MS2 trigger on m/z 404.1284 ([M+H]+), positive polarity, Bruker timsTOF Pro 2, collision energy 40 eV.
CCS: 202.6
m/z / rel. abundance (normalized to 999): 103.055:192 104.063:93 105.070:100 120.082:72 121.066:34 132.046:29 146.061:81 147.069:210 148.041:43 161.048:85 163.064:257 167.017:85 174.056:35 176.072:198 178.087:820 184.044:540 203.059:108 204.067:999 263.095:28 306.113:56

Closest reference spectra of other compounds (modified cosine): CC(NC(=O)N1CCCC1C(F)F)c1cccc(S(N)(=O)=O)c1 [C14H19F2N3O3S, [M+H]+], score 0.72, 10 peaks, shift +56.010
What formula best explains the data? C19H21N3O5S
What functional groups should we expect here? amide, methoxy, sulfonamide, benzene ring, indole
Assigned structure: COc1cc(OC)c2[nH]c(C(=O)NC(C)c3cccc(S(N)(=O)=O)c3)cc2c1
